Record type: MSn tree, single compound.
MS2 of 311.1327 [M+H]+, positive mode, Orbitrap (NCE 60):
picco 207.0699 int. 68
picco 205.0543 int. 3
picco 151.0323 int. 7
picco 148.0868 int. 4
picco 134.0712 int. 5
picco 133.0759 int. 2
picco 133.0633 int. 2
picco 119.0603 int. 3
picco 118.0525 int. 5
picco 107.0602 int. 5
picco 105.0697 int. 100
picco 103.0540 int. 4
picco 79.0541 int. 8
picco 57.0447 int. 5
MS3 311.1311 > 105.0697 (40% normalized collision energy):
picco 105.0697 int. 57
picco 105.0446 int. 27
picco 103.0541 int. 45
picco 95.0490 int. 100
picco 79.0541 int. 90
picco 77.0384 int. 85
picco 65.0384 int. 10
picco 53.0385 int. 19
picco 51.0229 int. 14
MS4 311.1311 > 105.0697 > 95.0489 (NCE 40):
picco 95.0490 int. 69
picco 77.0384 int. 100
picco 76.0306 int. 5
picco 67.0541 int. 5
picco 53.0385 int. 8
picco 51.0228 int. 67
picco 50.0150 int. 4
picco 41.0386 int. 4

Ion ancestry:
C17H19N4S+ -(C9H10N4S)-> C8H9+
1. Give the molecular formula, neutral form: C17H18N4S
2. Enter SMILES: Cc1ccc(CSc2nnc(-c3ccc(N)cc3)n2C)cc1
